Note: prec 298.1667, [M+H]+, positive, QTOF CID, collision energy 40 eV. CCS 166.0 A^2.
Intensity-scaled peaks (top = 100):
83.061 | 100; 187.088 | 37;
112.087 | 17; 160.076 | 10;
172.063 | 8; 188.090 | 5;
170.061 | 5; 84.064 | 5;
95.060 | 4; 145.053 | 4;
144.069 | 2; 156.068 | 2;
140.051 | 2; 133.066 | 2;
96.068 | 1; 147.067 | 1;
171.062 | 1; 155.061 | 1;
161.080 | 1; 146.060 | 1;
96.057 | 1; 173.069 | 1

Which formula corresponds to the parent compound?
C16H19N5O
Candidate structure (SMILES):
COc1ccc(-c2n[nH]cc2CNCc2cncn2C)cc1
